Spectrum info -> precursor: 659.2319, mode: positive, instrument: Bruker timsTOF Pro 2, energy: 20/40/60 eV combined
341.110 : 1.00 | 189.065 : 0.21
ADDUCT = [2M+Na]+
FORMULA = C16H18N2O5
PRECURSOR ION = C32H36N4NaO10+
RDBE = 9
SMILES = COC(=O)Nc1cccc(NC(=O)C2CC=CCC2C(=O)O)c1
